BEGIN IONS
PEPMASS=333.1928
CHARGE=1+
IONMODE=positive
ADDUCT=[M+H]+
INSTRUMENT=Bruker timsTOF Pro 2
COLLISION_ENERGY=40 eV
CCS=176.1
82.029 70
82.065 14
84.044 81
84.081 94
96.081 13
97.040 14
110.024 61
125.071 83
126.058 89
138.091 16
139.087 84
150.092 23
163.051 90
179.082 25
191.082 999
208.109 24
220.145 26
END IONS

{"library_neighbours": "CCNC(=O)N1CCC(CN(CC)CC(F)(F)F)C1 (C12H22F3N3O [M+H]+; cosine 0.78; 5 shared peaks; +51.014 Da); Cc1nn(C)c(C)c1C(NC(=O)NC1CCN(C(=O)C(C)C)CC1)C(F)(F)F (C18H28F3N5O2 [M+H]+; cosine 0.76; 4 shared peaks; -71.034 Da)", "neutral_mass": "332.1848", "formula": "C17H24N4O3", "diagnostic_ions": "84.081 = tetrahydropyridinium (piperidine type)", "rdbe": "8", "smiles": "CC(=O)N1CC(C(=O)N2CCCCC2c2nnc(C3CCC3)o2)C1"}
